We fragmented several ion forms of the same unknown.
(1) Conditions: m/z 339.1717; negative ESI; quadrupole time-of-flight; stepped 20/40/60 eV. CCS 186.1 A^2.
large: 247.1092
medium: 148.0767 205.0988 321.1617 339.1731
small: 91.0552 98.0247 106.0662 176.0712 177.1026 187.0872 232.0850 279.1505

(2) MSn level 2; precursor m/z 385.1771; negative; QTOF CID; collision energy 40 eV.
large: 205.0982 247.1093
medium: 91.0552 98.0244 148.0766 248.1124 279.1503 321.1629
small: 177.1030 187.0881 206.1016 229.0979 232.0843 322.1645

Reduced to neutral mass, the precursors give 340.1790 from 339.1717 as [M-H]-, 340.1789 from 385.1771 as [M+HCOO]-.
FORMULA: C20H24N2O3
FRAGMENTS: from the [M-H]- precursor, 321.1617 C20H21N2O2-, 247.1092 C13H15N2O3-, 205.0988 C11H13N2O2-, 148.0767 C9H10NO-, 91.0552 C7H7-
SMILES: CC(=O)Nc1ccc(C)c(C(=O)NC(C)C(O)Cc2ccccc2)c1
